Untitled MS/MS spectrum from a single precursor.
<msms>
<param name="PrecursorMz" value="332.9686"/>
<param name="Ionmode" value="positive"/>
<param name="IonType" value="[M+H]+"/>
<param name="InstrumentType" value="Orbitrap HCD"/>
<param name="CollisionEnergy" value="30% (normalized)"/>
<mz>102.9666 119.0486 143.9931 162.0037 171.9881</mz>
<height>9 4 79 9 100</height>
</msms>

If [M+H]+ is correct, the neutral compound is 332.9686 - 1.0073 = 331.9613 Da.
Q: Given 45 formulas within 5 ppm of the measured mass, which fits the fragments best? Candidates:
C12H10Cl2N2OS2 +0.5 ppm, 100%
C7H7ClF2N4O3S2 -0.9 ppm, 100%
C11H10ClN2O2PS2 +1.0 ppm, 100%
C10H6ClFN4O2S2 +2.6 ppm, 100%
C9H11Cl2FN2O2S2 -3.0 ppm, 100%
Rather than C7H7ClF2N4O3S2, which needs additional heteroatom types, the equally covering C12H10Cl2N2OS2 is selected (+0.5 ppm, RDBE 8).
Product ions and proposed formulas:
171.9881 C6H6NOS2+, loss of C6H5Cl2N
143.9931 C5H6NS2+, loss of C7H5Cl2NO
Product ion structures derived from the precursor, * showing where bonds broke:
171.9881 *C(=O)CSc1nc(C)cs1
143.9931 *CSc1nc(C)cs1
Name: N-(2,6-dichlorophenyl)-2-[(4-methyl-1,3-thiazol-2-yl)sulfanyl]acetamide; Formula: C12H10Cl2N2OS2; SMILES: Cc1csc(SCC(=O)Nc2c(Cl)cccc2Cl)n1
